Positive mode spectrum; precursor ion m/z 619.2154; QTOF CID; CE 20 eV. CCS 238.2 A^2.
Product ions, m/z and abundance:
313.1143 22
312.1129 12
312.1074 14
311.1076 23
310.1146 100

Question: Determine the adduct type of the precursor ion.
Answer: [2M+H]+
Question: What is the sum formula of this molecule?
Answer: C15H17ClFN3O
Question: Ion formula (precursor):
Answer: C30H35Cl2F2N6O2+
